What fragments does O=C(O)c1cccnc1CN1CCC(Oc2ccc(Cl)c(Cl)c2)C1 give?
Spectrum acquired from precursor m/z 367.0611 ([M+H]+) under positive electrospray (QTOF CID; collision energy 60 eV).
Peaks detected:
- dominant (>30%): 80.050 [C5H6N+]	82.065 [C5H8N+]	83.073 [C5H9N+]	92.050 [C6H6N+]	93.057 [C6H7N+]	108.045 [C6H6NO+]	120.045 [C7H6NO+]	136.040 [C7H6NO2+]	147.056 [C8H7N2O+]
- intermediate (5-30%): 68.050 [C4H6N+]	78.035 [C5H4N+]	117.058 [C8H7N+]	121.076 [C7H9N2+]	124.040 [C6H6NO2+]	135.055 [C7H7N2O+]	158.976 [C7H5Cl2+]	165.067 [C8H9N2O2+]	244.030 [C11H12Cl2NO+]
- minor (<5%): 130.066 [C9H8N+]	186.971 [C8H5Cl2O+]
